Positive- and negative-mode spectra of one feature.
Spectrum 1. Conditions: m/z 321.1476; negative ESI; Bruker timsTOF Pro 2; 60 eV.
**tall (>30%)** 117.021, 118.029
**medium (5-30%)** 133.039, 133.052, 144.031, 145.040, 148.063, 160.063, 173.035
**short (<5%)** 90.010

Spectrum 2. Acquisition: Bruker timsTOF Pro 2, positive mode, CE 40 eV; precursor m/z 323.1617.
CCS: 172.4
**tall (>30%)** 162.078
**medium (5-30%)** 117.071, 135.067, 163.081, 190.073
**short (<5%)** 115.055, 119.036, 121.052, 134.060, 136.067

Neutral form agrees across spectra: 322.1549 from 321.1476 as [M-H]-; 322.1544 from 323.1617 as [M+H]+.
What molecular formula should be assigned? C17H18N6O
Assign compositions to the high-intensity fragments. from the [M+H]+ precursor, 190.073 C8H8N5O+; 162.078 C7H8N5+; 121.052 C5H5N4+; 117.071 C9H9+
Structure, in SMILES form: [nH]1cnc2ncnc(N(C)CC(=O)NCC3Cc4ccccc43)c12
